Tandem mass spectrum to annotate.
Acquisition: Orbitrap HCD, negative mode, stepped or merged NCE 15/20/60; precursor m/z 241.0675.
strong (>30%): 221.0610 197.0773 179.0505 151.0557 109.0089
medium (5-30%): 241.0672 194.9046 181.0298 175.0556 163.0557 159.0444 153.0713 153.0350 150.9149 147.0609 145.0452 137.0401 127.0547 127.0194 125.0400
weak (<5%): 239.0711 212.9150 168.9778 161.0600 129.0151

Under [M-H]-, neutral M equals 241.0675 + 1.0073 = 242.0748 Da.
5 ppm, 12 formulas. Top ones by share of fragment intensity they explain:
C7H13ClF2N4O +0.7 ppm, 32%
C6H13F2N4O2P +1.5 ppm, 46%
C15H11FO2 +1.9 ppm, 55%
C12H12F2O3 -2.8 ppm, 95%
C5H9F3N6O2 +3.6 ppm, 55%
Fragment-based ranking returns C12H12F2O3; error = -2.8 ppm, RDBE = 6.
Breaking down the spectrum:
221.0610 C12H10FO3-, loss of hydrogen fluoride (FH)
197.0773 C11H11F2O-, loss of carbon dioxide (CO2)
179.0505 C10H8FO2-, loss of C2H3FO
163.0557 C10H8FO-, loss of C2H3FO2
147.0609 C10H8F-, loss of C2H3FO3
Substructure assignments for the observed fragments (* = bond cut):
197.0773 *C1(c2ccc(F)cc2F)CCOCC1
In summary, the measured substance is C1(C(=O)O)(c2ccc(F)cc2F)CCOCC1, of composition C12H12F2O3.
